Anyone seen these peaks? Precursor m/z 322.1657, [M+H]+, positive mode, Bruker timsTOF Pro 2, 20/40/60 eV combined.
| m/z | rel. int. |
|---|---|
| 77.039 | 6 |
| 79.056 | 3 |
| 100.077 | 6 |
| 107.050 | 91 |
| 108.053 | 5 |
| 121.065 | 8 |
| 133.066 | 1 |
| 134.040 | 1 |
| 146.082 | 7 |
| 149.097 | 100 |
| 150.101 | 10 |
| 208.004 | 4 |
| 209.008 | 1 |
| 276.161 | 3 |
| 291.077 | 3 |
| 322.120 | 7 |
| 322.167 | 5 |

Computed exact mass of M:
321.1576
Formula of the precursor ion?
C17H24NO5+
Annotate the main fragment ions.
149.097 C10H13O+, 121.065 C8H9O+, 107.050 C7H7O+
Formula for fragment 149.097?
C10H13O+
For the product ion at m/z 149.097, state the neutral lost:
C7H11NO4
Signature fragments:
107.050 = hydroxybenzyl, 100.077 = methylene-morpholinium, 77.039 = phenyl
Top-ranked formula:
C17H23NO5
Q: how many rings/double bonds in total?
7
Functional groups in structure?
carboxylic acid; amide; phenol; benzene ring; morpholine
Output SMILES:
CC(C)(Cc1ccc(O)cc1)C(=O)N1CCOC(C)(C(=O)O)C1
Assigned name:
4-[3-(4-hydroxyphenyl)-2,2-dimethylpropanoyl]-2-methylmorpholine-2-carboxylic acid
